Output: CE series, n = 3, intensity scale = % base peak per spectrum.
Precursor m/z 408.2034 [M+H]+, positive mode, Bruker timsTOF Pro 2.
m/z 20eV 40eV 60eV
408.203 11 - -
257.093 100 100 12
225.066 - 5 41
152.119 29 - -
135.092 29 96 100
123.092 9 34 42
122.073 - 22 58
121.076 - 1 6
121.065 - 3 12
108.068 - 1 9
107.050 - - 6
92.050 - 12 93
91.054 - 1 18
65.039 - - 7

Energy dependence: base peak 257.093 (C14H13N2O3+) at low CE -> 135.092 (C8H11N2+) at high CE.
Key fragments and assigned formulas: 257.093 C14H13N2O3+; 225.066 C13H9N2O2+; 152.119 C8H14N3+; 135.092 C8H11N2+; 123.092 C7H11N2+; 122.073 C6H8N3+; 121.065 C8H9O+; 92.050 C6H6N+. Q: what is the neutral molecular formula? C22H25N5O3. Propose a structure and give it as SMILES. COc1cc(C)ccc1Oc1ccc(NC(=O)NCc2cccnc2N(C)C)cn1.
